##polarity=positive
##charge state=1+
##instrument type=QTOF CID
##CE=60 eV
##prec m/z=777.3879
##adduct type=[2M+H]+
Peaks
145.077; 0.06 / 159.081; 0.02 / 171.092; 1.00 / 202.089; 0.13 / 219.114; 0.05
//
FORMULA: C23H24N4O2
PRECURSOR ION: C46H49N8O4+
FRAGMENTS: 219.114 C12H15N2O2+; 171.092 C11H11N2+; 145.077 C9H9N2+
NAME: 4-(4-hydroxyphenyl)-N-{1-[4-(1H-pyrazol-1-yl)phenyl]ethyl}-1,2,3,6-tetrahydropyridine-1-carboxamide
SMILES: c1cc(O)ccc1C1=CCN(C(=O)NC(C)c2ccc(-n3cccn3)cc2)CC1
